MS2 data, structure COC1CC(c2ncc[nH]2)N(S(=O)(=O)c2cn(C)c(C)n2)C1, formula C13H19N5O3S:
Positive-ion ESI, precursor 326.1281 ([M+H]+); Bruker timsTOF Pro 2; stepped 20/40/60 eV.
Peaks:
101.017 (19)
119.061 (27)
134.072 (11)
143.028 (19)
159.023 (20)
166.098 (14)
226.065 (12)
326.129 (100)
